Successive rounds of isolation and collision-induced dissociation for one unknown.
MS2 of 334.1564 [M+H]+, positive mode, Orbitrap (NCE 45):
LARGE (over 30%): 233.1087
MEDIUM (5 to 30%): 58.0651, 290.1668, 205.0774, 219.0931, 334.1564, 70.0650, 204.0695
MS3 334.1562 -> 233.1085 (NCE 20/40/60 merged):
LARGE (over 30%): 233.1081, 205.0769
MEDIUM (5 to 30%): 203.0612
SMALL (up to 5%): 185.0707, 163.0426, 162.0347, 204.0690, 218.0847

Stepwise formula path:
C17H21FN3O3+ -(C4H7NO2)-> C13H14FN2O+
- Elemental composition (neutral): C17H20FN3O3
- Name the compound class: Quinoline carboxylic acids
- Candidate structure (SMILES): CCn1cc(C(=O)O)c(=O)c2cc(F)c(N3CCN(C)CC3)cc21
- Compound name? Pefloxacin
